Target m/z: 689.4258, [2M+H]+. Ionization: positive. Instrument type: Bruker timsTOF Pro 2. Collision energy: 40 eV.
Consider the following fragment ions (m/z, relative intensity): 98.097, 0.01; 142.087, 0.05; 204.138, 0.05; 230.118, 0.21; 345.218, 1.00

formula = C20H28N2O3
precursor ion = C40H57N4O6+
fragments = 345.218 C20H29N2O3+, 230.118 C14H16NO2+, 204.138 C13H18NO+, 142.087 C7H12NO2+
smiles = CCCn1c(C)c(C(=O)N2CCC(C)C(O)C2)c2cc(OC)ccc21
name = 1-(5-methoxy-2-methyl-1-propyl-1H-indole-3-carbonyl)-4-methylpiperidin-3-ol
